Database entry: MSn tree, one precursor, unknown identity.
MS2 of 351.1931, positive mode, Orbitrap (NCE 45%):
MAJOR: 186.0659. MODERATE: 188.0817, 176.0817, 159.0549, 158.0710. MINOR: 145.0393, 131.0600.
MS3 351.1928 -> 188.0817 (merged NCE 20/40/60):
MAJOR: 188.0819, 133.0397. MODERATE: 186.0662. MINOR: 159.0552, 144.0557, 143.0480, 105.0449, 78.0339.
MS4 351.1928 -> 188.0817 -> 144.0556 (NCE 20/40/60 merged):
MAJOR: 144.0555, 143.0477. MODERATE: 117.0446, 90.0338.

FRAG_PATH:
C19H23N6O+ -(C9H13N3)-> C10H10N3O+ -(C2H4O)-> C8H6N3+
1. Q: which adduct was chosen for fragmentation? [M+H]+
2. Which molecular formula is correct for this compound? C19H22N6O
3. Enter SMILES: Cn1cc(-c2ncccc2C(=O)N2CCC(c3ccnn3C)CC2)cn1
4. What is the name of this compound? 2-(1-methyl-1H-pyrazol-4-yl)-3-[4-(1-methyl-1H-pyrazol-5-yl)piperidine-1-carbonyl]pyridine
